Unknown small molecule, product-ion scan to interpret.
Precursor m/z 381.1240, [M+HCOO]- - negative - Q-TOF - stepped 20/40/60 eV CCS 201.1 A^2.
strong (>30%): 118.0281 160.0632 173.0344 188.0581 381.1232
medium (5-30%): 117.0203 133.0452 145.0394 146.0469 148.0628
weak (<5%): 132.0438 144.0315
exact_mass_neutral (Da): 336.1274
PRECURSOR_FORMULA: C21H18FN2O4-
What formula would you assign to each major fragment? 188.0581 C10H8N2O2-, 133.0452 C9H6F-
What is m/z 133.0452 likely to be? C9H6F-
Precursor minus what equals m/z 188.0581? C11H10FO2
Which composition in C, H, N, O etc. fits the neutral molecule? C20H17FN2O2
How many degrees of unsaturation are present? 13
Anyone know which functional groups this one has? amide, benzene ring, pyridine, aryl fluoride
Molecular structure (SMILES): CC1c2c(F)cccc2CCN1C(=O)c1c[nH]c(=O)c2ccccc12
